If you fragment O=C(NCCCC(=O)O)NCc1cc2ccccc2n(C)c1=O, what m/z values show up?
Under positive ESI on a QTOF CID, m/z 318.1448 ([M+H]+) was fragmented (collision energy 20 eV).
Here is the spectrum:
ion 87.0445: 2 C4H7O2+
ion 104.0710: 15 C4H10NO2+
ion 172.0764: 100 C11H10NO+
ion 189.1030: 44 C11H13N2O+
ion 215.0822: 37 C12H11N2O2+
ion 318.1458: 6 C16H20N3O4+
CCS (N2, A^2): 173.2
